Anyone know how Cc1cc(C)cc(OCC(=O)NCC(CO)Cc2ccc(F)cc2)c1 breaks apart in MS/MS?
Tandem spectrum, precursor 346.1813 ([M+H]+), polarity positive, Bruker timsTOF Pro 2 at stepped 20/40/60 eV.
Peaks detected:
m/z 77.039  0.125 = C6H5+, 79.055  0.156 = C6H7+, 91.055  0.081 = C7H7+, 103.055  0.108 = C8H7+, 105.070  0.604 = C8H9+, 107.086  0.091 = C8H11+, 109.045  0.872 = C7H6F+, 134.053  0.070 = C9H7F+, 135.081  0.499 = C9H11O+, 147.061  0.074 = C10H8F+, 149.077  0.624 = C10H10F+, 163.076  0.143, 192.103  0.083, 207.106  0.075 = C12H14FNO+, 328.172  1.000 = C20H23FNO2+, 346.182  0.490 = C20H25FNO3+
Ion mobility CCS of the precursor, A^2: 183.8
